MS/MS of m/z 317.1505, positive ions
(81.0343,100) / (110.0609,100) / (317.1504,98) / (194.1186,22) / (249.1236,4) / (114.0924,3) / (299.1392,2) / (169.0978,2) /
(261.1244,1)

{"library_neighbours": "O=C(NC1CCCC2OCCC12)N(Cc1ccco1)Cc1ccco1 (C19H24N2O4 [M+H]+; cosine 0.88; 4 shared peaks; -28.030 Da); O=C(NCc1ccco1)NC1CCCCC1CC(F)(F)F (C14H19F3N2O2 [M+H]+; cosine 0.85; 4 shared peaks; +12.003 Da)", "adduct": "[M+H]+", "candidate_formulas": "C17H26ClFS (+1.4 ppm), C20H19F3 (-2.1 ppm), C17H20N2O4 (+2.9 ppm), C15H25FN2S2 (-3.5 ppm), C11H22F2N2O6 (-4.3 ppm); 46 CHNOPSFCl formulas within 10 ppm", "formula": "C17H20N2O4", "name": "1,1-bis[(furan-2-yl)methyl]-3-{7-oxabicyclo[2.2.1]heptan-2-yl}urea", "smiles": "O=C(NC1CC2CCC1O2)N(Cc1ccco1)Cc1ccco1", "instrument": "Bruker timsTOF Pro 2", "collision_energy": "20 eV", "ccs": "170.6"}
